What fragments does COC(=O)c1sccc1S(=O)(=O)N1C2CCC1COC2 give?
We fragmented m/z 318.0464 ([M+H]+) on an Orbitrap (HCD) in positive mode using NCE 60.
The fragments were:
79.054	999
174.951	737
67.054	567
204.962	551
189.962	523
125.977	484
201.963	403
69.069	376
143.987	373
141.000	318
68.049	299
55.054	262
82.065	257
97.064	251
41.038	175
112.075	171
78.984	169
95.049	158
88.075	153
55.017	153
